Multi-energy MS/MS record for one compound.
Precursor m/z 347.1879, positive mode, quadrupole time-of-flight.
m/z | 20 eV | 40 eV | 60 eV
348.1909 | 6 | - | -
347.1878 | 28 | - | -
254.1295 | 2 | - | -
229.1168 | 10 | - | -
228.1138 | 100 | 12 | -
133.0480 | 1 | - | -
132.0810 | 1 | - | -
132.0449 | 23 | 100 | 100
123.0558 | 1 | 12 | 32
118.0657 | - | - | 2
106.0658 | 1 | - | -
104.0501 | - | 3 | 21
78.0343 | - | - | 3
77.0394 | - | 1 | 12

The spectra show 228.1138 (C13H14N3O+) as the strongest signal at low energy, with 132.0449 (C8H6NO+) taking its place at high energy.
Q: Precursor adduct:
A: [M+H-H2O]+
Q: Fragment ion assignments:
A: 228.1138 C13H14N3O+; 132.0449 C8H6NO+; 104.0501 C7H6N+; 77.0394 C6H5+
Q: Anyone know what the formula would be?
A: C21H24N4O2
Q: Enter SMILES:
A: N(CC)(CC(=O)Nc1cccc(NC(C)=O)c1)Cc1ccc2[nH]ccc2c1
